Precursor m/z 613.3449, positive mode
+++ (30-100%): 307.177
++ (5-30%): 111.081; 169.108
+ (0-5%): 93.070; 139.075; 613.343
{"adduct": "[2M+H]+", "formula": "C15H22N4O3", "precursor_ion": "C30H45N8O6+", "fragments": "307.177 C15H23N4O3+, 169.108 C7H13N4O+, 111.081 C7H11O+", "rdbe": "7", "smiles": "CC1(C(=O)N2CCCC(c3nc(=O)[nH][nH]3)C2)CC2CCC1O2", "instrument": "Bruker timsTOF Pro 2", "collision_energy": "20/40/60 eV combined", "ccs": "236.3"}
